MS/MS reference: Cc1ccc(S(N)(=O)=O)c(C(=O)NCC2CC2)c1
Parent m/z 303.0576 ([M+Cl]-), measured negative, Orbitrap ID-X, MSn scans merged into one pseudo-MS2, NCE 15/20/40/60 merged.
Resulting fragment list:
strong (>30%): 79.9811 [H2NO2S-] 267.0808 [C12H15N2O3S-]
medium (5-30%): 61.9705 [NOS-] 170.0281 [C7H8NO2S-]
weak (<5%): 63.9624 [O2S-] 78.9733 [HNO2S-] 203.1189 303.0593
